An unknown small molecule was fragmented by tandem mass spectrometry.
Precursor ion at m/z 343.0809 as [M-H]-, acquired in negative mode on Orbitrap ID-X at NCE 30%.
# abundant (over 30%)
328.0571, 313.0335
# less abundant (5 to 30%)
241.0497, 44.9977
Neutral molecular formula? C18H16O7. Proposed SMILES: COc1ccc(-c2cc(=O)c3c(O)c(OC)c(O)c(OC)c3o2)cc1. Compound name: Nevadensin. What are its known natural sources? Mentha x piperita, Limnophila geoffrayi, Ocimum americanum and 27 more.
